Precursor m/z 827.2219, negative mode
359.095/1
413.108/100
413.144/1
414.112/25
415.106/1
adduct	[2M-H]-
formula	C23H18N4O2S
smiles	O=C1CCSc2ccc(C(=O)Nc3cccc(-c4nc5ccccc5[nH]4)c3)cc2N1
instrument	Bruker timsTOF Pro 2
collision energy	40 eV
ccs	288.6
